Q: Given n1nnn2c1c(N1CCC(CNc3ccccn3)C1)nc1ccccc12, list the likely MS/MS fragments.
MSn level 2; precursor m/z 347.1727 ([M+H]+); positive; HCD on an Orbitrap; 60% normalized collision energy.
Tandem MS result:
107.060 (999) C6H7N2+
96.044 (419)
144.056 (395)
133.076 (381) C8H9N2+
119.060 (317) C7H7N2+
171.067 (269)
82.065 (221) C5H8N+
159.092 (163) C10H11N2+
80.049 (112) C5H6N+
197.082 (109)
146.071 (108) C8H8N3+
208.087 (98)
